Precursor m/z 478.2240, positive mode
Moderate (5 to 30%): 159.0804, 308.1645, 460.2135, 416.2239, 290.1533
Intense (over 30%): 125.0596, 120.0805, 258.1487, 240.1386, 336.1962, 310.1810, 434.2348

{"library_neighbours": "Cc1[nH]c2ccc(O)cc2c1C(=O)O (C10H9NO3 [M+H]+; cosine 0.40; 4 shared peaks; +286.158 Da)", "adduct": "[M+H-H2O]+", "formula": "C28H33NO7", "neutral_losses": "H2O (water) to 460.2135; CO2 (carbon dioxide) to 434.2348", "smiles": "C12C=CCC(C)C(=O)C(C)(O)C=COC(=O)OC13C(=O)NC(Cc1ccccc1)C3C(C)C1(C)OC21", "reported_from": "Mariannaea elegans, Aspergillus flavipes, Aspergillus clavatus, Rosellinia necatrix, among others", "instrument": "Orbitrap ID-X", "collision_energy": "NCE 20%"}
